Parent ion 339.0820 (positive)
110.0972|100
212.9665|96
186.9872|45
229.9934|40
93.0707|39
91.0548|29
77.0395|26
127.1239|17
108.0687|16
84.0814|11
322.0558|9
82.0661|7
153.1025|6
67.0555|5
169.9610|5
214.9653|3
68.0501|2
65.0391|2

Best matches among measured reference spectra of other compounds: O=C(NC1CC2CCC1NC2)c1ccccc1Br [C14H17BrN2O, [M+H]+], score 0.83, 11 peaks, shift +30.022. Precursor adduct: [M+H]+. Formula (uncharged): C14H19BrN4O. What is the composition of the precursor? C14H20BrN4O+. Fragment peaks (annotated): 229.9934 C7H9BrN3O+, 212.9665 C7H6BrN2O+, 186.9872 C6H8BrN2+, 110.0972 C7H12N+, 93.0707 C7H9+. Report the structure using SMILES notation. Cc1ncc(Br)cc1NC(=O)NC1CC2CCC(C1)N2. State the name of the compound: 3-{8-azabicyclo[3.2.1]octan-3-yl}-1-(5-bromo-2-methylpyridin-3-yl)urea. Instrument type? Bruker timsTOF Pro 2. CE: 40 eV. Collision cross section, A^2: 177.1.
